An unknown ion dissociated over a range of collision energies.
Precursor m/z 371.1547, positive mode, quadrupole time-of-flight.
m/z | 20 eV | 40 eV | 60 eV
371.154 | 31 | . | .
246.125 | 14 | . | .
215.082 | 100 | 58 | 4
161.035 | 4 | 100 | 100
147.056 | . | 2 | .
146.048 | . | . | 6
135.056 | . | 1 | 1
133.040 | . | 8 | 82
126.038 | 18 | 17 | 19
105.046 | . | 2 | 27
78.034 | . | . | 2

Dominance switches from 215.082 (C12H11N2O2+) to 161.035 (C8H5N2O2+) across the collision energy range.
Q: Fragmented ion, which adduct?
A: [M+H]+
Q: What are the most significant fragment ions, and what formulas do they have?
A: 246.125 C13H16N3O2+; 215.082 C12H11N2O2+; 161.035 C8H5N2O2+; 133.040 C7H5N2O+; 126.038 C6H8NS+; 105.046 C6H5N2+
Q: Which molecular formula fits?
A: C19H22N4O2S
Q: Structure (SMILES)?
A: c1sc(CCN(C)C(=O)c2ccc3c(c2)[nH]c(=O)n3CC2CC2)nc1C
